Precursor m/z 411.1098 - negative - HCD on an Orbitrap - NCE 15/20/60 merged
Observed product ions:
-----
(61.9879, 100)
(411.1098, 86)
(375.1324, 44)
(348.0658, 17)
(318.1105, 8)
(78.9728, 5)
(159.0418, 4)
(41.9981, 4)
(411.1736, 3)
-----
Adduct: [M+Cl]-
Neutral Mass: 376.1399
Candidate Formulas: C15H17FN8O3 (-1.0 ppm), C14H25Cl2F3N4 (-1.2 ppm), C20H19F3N2O2 (+1.4 ppm), C12H26FN2O8P (-1.8 ppm), C14H21F5N2O4 (-4.7 ppm); 57 CHNOPSFCl formulas within 5 ppm
Formula: C20H19F3N2O2
Fragments: 375.1324 C20H18F3N2O2-; 318.1105 C18H15F3NO-; 41.9981 CNO-
Diagnostic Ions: 41.9981 = cyanate
Smiles: CNC(=O)C(NC(=O)C1CC1c1ccc(C(F)(F)F)cc1)c1ccccc1
